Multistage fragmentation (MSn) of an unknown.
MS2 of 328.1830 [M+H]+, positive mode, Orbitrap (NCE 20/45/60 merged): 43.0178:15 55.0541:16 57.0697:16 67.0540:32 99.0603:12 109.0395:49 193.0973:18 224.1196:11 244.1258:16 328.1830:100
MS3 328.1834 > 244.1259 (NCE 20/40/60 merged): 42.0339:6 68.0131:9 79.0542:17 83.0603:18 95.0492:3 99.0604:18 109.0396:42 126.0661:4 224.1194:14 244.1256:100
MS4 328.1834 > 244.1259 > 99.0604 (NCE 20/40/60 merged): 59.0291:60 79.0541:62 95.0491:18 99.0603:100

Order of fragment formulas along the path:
C16H24F2N3O2+ -(C5H8O)-> C11H16F2N3O+ -(C5H8FN3O)-> C6H8F+
{"formula": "C16H23F2N3O2", "smiles": "C1COCCC1n1ncc(C(=O)NC2CCC(F)(F)CC2)c1C"}
